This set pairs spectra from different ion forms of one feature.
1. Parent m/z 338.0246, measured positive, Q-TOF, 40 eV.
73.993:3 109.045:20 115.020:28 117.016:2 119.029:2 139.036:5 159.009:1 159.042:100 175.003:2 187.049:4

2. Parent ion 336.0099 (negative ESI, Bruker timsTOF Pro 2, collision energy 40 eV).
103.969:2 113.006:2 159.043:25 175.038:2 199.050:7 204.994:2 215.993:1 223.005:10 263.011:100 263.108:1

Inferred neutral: 337.0173 from 338.0246 as [M+H]+, 337.0172 from 336.0099 as [M-H]-
FORMULA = C11H10F3N3O2S2
FRAGMENTS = from the [M+H]+ precursor, 159.042 C8H6F3+, 139.036 C8H5F2+
SMILES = Cc1nnc(NS(=O)(=O)c2cc(C(F)(F)F)ccc2C)s1
